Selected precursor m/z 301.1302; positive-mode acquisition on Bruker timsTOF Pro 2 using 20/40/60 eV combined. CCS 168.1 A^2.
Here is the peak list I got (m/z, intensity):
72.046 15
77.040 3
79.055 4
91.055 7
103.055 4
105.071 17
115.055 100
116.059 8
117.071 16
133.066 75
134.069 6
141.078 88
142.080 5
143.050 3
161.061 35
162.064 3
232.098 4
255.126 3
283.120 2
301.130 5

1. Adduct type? [M+H]+
2. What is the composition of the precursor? C15H17N4O3+
3. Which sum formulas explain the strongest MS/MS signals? 141.078 C5H9N4O+, 133.066 C9H9O+, 115.055 C9H7+
4. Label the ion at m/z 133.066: C9H9O+
5. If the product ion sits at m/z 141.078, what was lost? C10H8O2
6. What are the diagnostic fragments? 91.055 = benzyl/tropylium; 77.040 = phenyl
7. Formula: C15H16N4O3
8. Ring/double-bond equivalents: 10
9. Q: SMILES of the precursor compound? O=C(CCn1ccnn1)NC1CC(C(=O)O)c2ccccc21
